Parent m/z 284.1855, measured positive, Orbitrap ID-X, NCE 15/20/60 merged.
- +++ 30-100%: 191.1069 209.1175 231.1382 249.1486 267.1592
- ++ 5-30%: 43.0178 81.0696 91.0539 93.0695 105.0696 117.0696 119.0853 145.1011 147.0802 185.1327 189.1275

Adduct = [M+NH4]+
Formula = C15H22O4
Np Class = Terpenoids / Sesquiterpenoids
Smiles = C=C(C(=O)O)C1CCC2(C)CCC(O)C2(C(C)=O)C1
Name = Cyperanic acid
